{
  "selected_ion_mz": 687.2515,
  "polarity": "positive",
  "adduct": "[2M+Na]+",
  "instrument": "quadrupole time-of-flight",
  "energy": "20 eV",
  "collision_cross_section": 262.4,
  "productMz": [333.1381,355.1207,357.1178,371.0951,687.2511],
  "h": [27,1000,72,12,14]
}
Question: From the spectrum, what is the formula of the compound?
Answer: C16H20N4O2S
Question: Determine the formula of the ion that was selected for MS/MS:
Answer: C32H40N8NaO4S2+
